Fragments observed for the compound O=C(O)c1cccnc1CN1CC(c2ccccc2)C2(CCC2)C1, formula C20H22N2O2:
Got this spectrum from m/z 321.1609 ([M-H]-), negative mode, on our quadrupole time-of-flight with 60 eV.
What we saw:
92.0506   100 <C6H6N->
129.0701   25 <C10H9->
143.0619   25 <C9H7N2->
155.0856   11 <C12H11->
168.0808   11 <C12H10N->
